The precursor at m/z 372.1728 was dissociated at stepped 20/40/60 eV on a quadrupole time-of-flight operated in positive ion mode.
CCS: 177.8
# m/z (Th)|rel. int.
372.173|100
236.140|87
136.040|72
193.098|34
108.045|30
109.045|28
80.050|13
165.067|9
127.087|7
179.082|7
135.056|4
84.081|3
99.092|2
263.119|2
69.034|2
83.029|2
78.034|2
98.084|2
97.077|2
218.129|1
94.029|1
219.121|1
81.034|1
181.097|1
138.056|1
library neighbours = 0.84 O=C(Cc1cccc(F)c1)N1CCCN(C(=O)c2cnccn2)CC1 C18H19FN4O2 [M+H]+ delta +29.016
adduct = [M+H]+
candidate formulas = C18H27FNO4P (-1.8 ppm), C20H22FN3O3 (+2.7 ppm), C12H27ClFN7OS (-4.1 ppm), C14H31Cl2N5S (-5.9 ppm), C15H31ClFN3S2 (+6.3 ppm); 70 CHNOPSFCl formulas within 10 ppm
formula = C20H22FN3O3
precursor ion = C20H23FN3O3+
fragments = 179.082 C9H11N2O2+; 136.040 C7H6NO2+; 127.087 C6H11N2O+; 109.045 C7H6F+; 108.045 C6H6NO+; 80.050 C5H6N+
smiles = O=C(Cc1cccc(F)c1)N1CCCN(C(=O)c2ncoc2C2CC2)CC1
